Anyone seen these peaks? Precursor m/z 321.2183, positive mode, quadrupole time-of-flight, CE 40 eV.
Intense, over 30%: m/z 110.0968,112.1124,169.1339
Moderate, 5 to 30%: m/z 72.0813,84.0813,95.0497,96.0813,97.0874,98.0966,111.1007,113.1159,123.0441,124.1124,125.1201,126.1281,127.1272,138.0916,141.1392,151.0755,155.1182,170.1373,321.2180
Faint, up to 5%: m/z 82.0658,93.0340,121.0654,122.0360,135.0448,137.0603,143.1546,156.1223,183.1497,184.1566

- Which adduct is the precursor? [M+H]+
- Which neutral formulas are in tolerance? C16H33O4P (-1.9 ppm), C18H28N2O3 (+3.2 ppm), C16H30F2N2S (+3.9 ppm), C13H29ClN6O (+5.9 ppm); 15 CHNOPSFCl formulas within 10 ppm
- Which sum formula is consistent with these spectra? C18H28N2O3
- Major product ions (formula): 169.1339 C9H17N2O+; 155.1182 C8H15N2O+; 126.1281 C8H16N+; 124.1124 C8H14N+; 112.1124 C7H14N+; 110.0968 C7H12N+; 96.0813 C6H10N+; 84.0813 C5H10N+
- Structure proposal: CCOc1ccccc1OCC(=O)NCC1CCCN(CC)C1
